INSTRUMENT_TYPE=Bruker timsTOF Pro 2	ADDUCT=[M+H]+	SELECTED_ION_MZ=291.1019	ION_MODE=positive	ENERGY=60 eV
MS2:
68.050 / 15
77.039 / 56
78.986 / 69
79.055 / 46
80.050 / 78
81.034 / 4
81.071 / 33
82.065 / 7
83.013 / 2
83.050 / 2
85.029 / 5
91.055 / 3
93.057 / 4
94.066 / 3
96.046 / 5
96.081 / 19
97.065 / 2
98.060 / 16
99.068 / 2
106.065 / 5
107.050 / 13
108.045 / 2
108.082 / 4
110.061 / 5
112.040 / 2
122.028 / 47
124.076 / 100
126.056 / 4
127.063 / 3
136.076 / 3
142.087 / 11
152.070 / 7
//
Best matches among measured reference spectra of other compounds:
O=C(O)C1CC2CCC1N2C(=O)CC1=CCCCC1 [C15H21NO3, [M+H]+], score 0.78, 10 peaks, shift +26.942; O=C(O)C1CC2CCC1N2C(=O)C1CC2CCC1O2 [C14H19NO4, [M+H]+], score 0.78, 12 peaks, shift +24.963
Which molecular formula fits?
C11H18N2O5S
Product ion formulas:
124.076 C7H10NO+, 80.050 C5H6N+, 78.986 CH3O2S+
Contained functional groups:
carboxylic acid; amide; sulfonamide; pyrrolidine
Which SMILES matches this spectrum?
CN(CC(=O)N1C2CCC1C(C(=O)O)C2)S(C)(=O)=O
